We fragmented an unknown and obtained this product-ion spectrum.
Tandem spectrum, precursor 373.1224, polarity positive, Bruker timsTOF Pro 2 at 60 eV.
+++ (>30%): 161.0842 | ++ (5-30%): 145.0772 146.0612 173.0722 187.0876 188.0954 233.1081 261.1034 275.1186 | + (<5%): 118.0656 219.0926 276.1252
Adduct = [M+H]+
Neutral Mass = 372.1144
Formula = C19H20N2O4S
Smiles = CCc1cc(=O)c2cc(NS(=O)(=O)c3cccc(COC)c3)ccc2[nH]1
